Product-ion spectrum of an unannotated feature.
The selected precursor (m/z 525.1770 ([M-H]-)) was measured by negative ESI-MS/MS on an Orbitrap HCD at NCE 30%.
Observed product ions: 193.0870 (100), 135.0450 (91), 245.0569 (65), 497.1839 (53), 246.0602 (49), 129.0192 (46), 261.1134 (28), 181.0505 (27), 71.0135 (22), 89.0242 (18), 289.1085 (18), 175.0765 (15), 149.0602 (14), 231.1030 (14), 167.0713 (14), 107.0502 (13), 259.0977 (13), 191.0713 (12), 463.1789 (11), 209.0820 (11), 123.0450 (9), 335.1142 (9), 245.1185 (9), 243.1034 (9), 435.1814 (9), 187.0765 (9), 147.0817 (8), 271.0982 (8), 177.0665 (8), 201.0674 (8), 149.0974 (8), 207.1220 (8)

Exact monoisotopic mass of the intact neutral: 526.1839. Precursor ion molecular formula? C28H29O10-. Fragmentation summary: 497.1839 C27H29O9-, 261.1134 C15H17O4-, 135.0450 C8H7O2-, 89.0242 C3H5O3-, 71.0135 C3H3O2-. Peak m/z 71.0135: C3H3O2-. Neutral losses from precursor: CO (carbon monoxide) to 497.1839. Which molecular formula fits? C28H30O10. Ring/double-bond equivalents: 14. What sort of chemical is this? Steroids and steroid derivatives. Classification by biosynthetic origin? Terpenoids > Steroids > Ergostane steroids. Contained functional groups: lactone, ketone, alcohol, epoxide. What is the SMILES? CC12CC3OC(=O)C1COC14OC5(C2C1=O)C(O)(CCC1C4CC2OC24CC=CC(=O)C14C)C(=O)OC35C. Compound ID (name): Physalin F.
